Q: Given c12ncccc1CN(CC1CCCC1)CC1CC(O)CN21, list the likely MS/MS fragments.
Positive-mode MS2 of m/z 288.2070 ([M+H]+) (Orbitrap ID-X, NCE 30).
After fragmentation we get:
68.0493 : 4 <C4H6N+>;
95.0602 : 38 <C5H7N2+>;
97.0758 : 3 <C5H9N2+>;
109.0756 : 2 <C6H9N2+>;
135.1167 : 22 <C10H15+>;
159.0916 : 5 <C10H11N2+>;
162.1275 : 6 <C11H16N+>;
171.0917 : 51 <C11H11N2+>;
177.1022 : 5 <C10H13N2O+>;
179.1293 : 3;
189.1023 : 9 <C11H13N2O+>;
191.1179 : 100 <C11H15N2O+>;
270.1956 : 2 <C17H24N3+>;
288.2071 : 36 <C17H26N3O+>
